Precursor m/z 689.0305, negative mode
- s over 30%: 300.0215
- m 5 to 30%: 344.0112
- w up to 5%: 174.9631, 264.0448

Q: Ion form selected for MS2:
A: [2M-H]-
Q: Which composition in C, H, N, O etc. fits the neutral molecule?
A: C12H12ClN3O5S
Q: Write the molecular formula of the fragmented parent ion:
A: C24H23Cl2N6O10S2-
Q: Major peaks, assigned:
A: 300.0215 C11H11ClN3O3S-
Q: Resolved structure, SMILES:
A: O=C(O)c1ccc(S(=O)(=O)Nc2cnn(CCO)c2)cc1Cl
Q: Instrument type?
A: Bruker timsTOF Pro 2
Q: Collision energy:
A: 40 eV
Q: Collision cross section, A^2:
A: 231.9
